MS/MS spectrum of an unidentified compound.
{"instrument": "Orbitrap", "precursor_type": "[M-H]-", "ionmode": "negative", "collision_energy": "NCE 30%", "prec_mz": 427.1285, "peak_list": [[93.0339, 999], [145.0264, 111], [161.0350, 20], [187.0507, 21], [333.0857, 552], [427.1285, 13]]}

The [M-H]- assignment implies a neutral mass of 427.1285 + 1.0073 = 428.1358 Da.
Mass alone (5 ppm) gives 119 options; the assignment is C23H19F3N2O3, error +2.3 ppm, RDBE 14.
Top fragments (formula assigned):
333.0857 C17H12F3N2O2-, loss of C6H6O
145.0264 C7H4F3-, loss of C16H14N2O3
93.0339 C6H5O-, loss of C17H13F3N2O2
The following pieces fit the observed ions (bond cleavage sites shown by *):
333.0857 *CCNC(=O)c1ccccc1NC(=O)c1ccccc1C(F)(F)F
145.0264 *c1ccccc1C(F)(F)F
93.0339 *Oc1ccccc1
Spectrum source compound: c1ccccc1OCCNC(=O)c1ccccc1NC(=O)c1ccccc1C(F)(F)F, C23H19F3N2O3.
